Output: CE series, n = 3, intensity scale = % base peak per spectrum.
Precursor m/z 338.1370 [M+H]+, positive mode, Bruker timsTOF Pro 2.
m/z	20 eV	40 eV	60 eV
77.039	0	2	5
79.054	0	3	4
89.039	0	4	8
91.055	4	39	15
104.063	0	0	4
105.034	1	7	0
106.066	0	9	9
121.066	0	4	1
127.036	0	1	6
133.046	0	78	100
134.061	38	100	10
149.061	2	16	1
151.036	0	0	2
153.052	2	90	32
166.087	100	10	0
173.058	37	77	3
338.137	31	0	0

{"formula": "C18H18F3NO2", "smiles": "COCc1cccc(C(=O)NC(C)c2ccc(C(F)(F)F)cc2)c1"}
